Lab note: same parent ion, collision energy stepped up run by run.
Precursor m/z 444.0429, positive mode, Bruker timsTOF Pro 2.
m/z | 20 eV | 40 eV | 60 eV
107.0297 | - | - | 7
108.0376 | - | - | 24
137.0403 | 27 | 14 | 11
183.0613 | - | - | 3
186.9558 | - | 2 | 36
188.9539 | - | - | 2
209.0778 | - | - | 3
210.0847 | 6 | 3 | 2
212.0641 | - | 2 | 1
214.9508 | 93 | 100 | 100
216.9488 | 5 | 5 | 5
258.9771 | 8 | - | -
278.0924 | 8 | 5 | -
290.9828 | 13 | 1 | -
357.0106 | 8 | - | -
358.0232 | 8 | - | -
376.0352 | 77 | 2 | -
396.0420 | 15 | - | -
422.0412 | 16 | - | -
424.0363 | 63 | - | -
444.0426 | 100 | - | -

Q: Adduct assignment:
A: [M+H]+
Q: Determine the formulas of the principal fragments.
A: 424.0363 C19H17BrF2NO3+; 186.9558 C7H5BrF+
Q: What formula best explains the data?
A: C19H17BrF3NO3
Q: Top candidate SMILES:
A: Cc1ccc(F)c(C(=O)N2CCOC(c3cccc(OC(F)F)c3)C2)c1Br
